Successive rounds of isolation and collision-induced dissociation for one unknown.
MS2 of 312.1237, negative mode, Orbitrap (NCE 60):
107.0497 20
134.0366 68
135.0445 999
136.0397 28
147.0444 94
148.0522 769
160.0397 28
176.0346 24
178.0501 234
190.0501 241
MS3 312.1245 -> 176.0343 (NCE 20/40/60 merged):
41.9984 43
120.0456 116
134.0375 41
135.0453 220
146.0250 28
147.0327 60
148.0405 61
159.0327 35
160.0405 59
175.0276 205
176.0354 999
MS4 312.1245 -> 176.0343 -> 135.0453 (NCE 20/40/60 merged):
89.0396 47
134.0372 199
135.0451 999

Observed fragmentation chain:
C18H18NO4- -(C9H12O)-> C9H6NO3-
{"adduct": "[M-H]-", "formula": "C18H19NO4", "class": "Benzenoids > Phenols", "smiles": "COc1ccc(CCNC(=O)C=Cc2ccc(O)c(O)c2)cc1", "name": "N-Caffeoyl O-methyltyramine"}
